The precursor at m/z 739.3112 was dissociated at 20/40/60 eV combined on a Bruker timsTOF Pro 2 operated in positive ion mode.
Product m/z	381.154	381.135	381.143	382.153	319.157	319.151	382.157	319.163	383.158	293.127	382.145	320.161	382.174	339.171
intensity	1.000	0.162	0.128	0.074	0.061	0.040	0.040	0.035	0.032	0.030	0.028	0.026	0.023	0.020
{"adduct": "[2M+Na]+", "formula": "C16H21F3N4O2", "smiles": "CC(=O)NC1CCC(C(F)(F)F)N(C(=O)c2cc(N(C)C)ccn2)C1"}
